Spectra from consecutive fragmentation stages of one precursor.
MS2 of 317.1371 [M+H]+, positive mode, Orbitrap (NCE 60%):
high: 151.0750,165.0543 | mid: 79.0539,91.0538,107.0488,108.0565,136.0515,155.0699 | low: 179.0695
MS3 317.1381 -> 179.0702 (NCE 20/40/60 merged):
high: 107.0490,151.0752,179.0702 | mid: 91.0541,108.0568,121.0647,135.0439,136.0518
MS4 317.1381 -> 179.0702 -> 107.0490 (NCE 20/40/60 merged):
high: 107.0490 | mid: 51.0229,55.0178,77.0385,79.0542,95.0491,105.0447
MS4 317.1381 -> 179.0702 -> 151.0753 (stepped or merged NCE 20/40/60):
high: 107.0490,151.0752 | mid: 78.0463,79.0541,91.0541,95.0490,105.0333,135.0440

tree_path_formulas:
C18H21O5+ -(C8H10O2)-> C10H11O3+ -(C3H4O2)-> C7H7O+
C18H21O5+ -(C8H10O2)-> C10H11O3+ -(CO)-> C9H11O2+
Give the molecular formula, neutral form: C18H20O5
State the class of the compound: Phenylpropanoids and polyketides / Stilbenes
Structure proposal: COc1ccc(CC(=O)c2ccc(OC)c(OC)c2)cc1OC
